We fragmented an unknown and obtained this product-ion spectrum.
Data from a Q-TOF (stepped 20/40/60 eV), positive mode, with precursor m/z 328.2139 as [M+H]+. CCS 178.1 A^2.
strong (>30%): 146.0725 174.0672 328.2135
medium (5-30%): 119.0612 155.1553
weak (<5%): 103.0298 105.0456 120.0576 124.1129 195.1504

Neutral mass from [M+H]+: 328.2139 - 1.0073 = 327.2066 Da.
Candidates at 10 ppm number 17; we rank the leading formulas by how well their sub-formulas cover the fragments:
C18H25N5O +2.2 ppm, 100%
C15H26FN5O2 -1.3 ppm, 22%
C16H30N3O2P -2.9 ppm, 22%
We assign C18H25N5O, which fits the MS/MS peaks best (+2.2 ppm; RDBE = 9).
Annotated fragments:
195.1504 C11H19N2O+, loss of C7H7N3
174.0672 C9H8N3O+, loss of C9H18N2
155.1553 C9H19N2+, loss of C9H7N3O
146.0725 C8H8N3+, loss of C10H18N2O
124.1129 C8H14N+, loss of C10H12N4O
119.0612 C7H7N2+, loss of C11H19N3O
103.0298 C6H3N2+, loss of C12H23N3O
Putative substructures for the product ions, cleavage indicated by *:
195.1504 *CC(=O)N1CCCC1C1CCCN1C
174.0672 *C(=O)CN(C)c1ccc(C#N)cn1
155.1553 *N1CCCC1C1CCCN1C
146.0725 *CN(C)c1ccc(C#N)cn1
The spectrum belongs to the C18H25N5O compound CN(CC(=O)N1CCCC1C1CCCN1C)c1ccc(C#N)cn1.
